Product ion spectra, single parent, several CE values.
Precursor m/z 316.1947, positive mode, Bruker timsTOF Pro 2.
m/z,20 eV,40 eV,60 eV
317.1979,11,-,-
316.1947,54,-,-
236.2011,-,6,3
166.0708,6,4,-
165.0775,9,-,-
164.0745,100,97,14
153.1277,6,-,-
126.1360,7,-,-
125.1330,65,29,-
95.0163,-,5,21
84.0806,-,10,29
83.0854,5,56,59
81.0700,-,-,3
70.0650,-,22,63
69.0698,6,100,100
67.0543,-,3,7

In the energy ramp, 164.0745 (C6H14NO2S+) starts as the base peak and 69.0698 (C5H9+) ends as it.
Adduct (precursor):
[M+H]+
Fragment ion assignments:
164.0745 C6H14NO2S+, 125.1330 C9H17+, 95.0163 C2H7O2S+, 84.0806 C5H10N+, 83.0854 C6H11+, 70.0650 C4H8N+, 69.0698 C5H9+
Assigned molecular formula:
C16H29NO3S
Candidate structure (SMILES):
CC1CC(C(=O)N2CCCC2CS(C)(=O)=O)CC(C)(C)C1
